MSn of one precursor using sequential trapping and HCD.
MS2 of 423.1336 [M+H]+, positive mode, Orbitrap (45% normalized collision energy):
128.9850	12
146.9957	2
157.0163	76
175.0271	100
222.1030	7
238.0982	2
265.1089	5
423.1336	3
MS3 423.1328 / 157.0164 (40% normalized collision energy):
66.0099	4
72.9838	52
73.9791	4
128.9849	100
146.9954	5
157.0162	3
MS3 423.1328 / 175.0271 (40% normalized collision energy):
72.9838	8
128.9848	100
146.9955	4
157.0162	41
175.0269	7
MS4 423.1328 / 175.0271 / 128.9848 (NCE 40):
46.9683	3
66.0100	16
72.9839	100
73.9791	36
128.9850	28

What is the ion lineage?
C21H20ClN6O2+, minus C15H14N4O gives C6H6ClN2O+
FORMULA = C21H19ClN6O2
SMILES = c1c(-c2ccccc2)[nH]n2c(=O)c3c(nc12)CN(C(=O)c1nn(CC)cc1Cl)CC3
